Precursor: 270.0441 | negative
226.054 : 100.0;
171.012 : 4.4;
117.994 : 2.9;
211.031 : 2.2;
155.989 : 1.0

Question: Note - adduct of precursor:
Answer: [M-H]-
Question: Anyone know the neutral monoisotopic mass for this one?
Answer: 271.0514
Question: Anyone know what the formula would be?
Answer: C11H13NO5S
Question: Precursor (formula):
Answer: C11H12NO5S-
Question: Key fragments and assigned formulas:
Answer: 226.054 C10H12NO3S-, 171.012 C7H7O3S-
Question: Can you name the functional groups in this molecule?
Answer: carboxylic acid; methoxy; sulfonamide; benzene ring
Question: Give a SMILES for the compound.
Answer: COc1ccc(S(=O)(=O)N2CC(C(=O)O)C2)cc1
Question: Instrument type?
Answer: Bruker timsTOF Pro 2
Question: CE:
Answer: 20 eV
Question: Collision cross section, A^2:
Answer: 156.7
